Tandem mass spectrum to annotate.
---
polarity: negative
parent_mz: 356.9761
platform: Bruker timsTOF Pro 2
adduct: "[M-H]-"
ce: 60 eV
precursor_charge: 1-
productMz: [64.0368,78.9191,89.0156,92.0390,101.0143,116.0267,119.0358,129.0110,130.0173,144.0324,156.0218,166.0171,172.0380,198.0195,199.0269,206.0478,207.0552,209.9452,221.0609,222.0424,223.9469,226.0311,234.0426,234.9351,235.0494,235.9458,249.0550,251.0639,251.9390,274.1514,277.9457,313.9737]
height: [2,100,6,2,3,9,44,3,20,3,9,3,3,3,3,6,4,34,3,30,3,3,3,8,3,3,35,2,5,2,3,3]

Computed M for [M-H]-: 356.9761 + 1.0073 = 357.9834
Allowing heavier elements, C13H7BrN6O2 fits at +5.6 ppm (RDBE 13).
Identify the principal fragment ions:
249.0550 C12H5N6O-, loss of CHBrO
199.0269 C9H3N4O2-, loss of C4H3BrN2
119.0358 C5H3N4-, loss of C8H3BrN2O2
101.0143 C6HN2-, loss of C7H5BrN4O2
78.9191 Br-, loss of C13H6N6O2; bromide
Interpreted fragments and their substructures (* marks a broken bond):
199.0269 *c1cc(-c2nc(*)no2)c2[nH]c(=O)[nH]c2c1
These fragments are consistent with 6-bromo-4-[3-(pyrazin-2-yl)-1,2,4-oxadiazol-5-yl]-2,3-dihydro-1H-1,3-benzodiazol-2-one, C13H7BrN6O2 (O=c1[nH]c2cc(Br)cc(-c3nc(-c4cnccn4)no3)c2[nH]1).
